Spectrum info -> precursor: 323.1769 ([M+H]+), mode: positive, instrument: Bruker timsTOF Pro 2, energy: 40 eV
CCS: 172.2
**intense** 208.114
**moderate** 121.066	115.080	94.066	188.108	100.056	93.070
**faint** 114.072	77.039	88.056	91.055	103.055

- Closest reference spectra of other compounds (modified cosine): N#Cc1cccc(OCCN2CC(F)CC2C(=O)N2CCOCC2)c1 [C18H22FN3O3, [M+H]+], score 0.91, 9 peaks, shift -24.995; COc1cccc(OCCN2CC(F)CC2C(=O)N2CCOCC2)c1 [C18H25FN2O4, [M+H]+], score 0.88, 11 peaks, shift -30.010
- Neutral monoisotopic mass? 322.1693
- what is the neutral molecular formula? C17H23FN2O3
- Proposed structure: O=C(C1CC(F)CN1CCOc1ccccc1)N1CCOCC1
- Record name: 4-[(2S,4R)-4-fluoro-1-(2-phenoxyethyl)pyrrolidine-2-carbonyl]morpholine
